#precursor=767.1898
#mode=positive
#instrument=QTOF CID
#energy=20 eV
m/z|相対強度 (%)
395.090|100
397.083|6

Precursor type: [2M+Na]+
Neutral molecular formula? C17H22Cl2N2O3
